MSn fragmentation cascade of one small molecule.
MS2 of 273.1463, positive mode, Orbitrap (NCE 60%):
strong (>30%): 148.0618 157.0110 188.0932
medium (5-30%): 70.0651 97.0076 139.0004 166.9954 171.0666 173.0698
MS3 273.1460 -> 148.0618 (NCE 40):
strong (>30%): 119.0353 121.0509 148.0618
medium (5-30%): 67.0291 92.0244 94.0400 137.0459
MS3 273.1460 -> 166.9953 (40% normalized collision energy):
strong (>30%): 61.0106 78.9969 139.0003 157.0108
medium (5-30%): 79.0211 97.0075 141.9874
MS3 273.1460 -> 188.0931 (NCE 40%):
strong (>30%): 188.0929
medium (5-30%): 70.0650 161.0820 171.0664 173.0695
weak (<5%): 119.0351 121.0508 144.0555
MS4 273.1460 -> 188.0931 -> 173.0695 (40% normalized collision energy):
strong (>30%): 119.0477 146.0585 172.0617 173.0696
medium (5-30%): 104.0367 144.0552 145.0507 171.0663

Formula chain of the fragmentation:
C13H17N6O+ -(C7H11NO)-> C6H6N5+
C13H17N6O+ -(C4H7NO)-> C9H10N5+ -(CH3)-> C8H7N5+
- Anyone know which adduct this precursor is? [M+H]+
- Molecular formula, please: C13H16N6O
- Translate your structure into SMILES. O=C1CCCN1C1CCN(c2ncnc3nc[nH]c23)C1
